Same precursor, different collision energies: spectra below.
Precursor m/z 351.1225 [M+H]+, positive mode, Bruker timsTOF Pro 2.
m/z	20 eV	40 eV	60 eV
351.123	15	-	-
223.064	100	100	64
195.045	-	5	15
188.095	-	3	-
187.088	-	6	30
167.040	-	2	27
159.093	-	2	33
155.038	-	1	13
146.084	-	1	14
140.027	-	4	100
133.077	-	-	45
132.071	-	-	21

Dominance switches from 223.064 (C11H12ClN2O+) to 140.027 (C7H7ClN+) across the collision energy range.
Exercise: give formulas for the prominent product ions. 223.064 C11H12ClN2O+; 167.040 C8H8ClN2+; 155.038 C7H8ClN2+; 146.084 C9H10N2+; 140.027 C7H7ClN+
Based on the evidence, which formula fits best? C16H19ClN4O3
Canonical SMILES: COCCc1noc(CNc2cc(N3CCCC3=O)ccc2Cl)n1
